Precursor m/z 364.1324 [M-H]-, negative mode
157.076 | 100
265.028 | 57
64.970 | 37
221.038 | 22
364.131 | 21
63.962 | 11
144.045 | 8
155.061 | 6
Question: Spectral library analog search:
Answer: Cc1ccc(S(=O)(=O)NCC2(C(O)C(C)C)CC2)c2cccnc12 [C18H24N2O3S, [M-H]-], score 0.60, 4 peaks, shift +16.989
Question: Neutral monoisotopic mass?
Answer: 365.1409
Question: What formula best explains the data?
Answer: C17H23N3O4S
Question: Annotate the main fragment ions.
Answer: 265.028 C11H9N2O4S-; 157.076 C10H9N2-; 64.970 HO2S-
Question: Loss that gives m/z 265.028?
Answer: C6H13N
Question: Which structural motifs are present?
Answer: carboxylic acid, sulfonamide, benzene ring, indole, piperidine
Question: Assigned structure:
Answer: CC1CCN(S(=O)(=O)NC(Cc2c[nH]c3ccccc23)C(=O)O)CC1
Question: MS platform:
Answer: Orbitrap ID-X
Question: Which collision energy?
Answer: NCE 20%
